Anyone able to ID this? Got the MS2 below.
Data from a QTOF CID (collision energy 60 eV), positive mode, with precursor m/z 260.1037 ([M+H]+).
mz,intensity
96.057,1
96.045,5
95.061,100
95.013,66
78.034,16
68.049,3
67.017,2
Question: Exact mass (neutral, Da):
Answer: 259.0957
Question: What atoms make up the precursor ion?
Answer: C13H14N3O3+
Question: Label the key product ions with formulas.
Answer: 95.061 C5H7N2+, 95.013 C5H3O2+, 78.034 C5H4N+
Question: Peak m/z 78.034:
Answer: C5H4N+
Question: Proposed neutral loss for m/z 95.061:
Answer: C8H7NO3
Question: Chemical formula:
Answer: C13H13N3O3
Question: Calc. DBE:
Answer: 9
Question: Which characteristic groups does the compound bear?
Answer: amide; pyridine; furan
Question: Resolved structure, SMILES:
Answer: O=C(CCNC(=O)c1ccoc1)Nc1ccncc1
